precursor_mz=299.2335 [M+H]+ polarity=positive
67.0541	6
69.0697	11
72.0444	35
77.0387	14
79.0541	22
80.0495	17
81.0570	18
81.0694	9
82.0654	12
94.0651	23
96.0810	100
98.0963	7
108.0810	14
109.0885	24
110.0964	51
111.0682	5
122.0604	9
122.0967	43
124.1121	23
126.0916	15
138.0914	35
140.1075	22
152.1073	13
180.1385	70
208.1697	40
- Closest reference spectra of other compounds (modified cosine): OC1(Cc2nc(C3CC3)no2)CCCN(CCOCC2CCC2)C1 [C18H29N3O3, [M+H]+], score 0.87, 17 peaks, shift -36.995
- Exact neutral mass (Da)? 298.2256
- Candidate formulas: C16H30N2O3 (+1.9 ppm), C14H27FN6 (-6.4 ppm), C9H27FN8O2 (+7.1 ppm), C16H30F4 (-7.2 ppm)
- Neutral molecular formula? C16H30N2O3
- Main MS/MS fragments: 180.1385 C11H18NO+; 110.0964 C7H12N+; 96.0810 C6H10N+
- Molecular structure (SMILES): CN(C)C(=O)CC1(O)CCCN(CCOCC2CCC2)C1
- Instrument: Bruker timsTOF Pro 2
- CE: 60 eV
- Collision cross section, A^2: 173.9
